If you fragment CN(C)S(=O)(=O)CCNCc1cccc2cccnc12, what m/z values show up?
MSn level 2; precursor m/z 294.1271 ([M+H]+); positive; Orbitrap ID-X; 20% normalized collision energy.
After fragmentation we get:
m/z 142.065, 62; 160.076, 32; 171.092, 10; 185.108, 3; 249.069, 100; 294.127, 45.
